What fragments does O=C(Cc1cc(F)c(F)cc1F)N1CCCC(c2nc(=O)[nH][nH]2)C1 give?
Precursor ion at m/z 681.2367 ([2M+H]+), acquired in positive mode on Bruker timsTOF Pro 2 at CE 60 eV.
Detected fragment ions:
140.082 0.18 [C6H10N3O+]
145.026 0.14 [C7H4F3+]
152.082 0.05 [C7H10N3O+]
169.109 1.00 [C7H13N4O+]
CCS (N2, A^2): 229.0
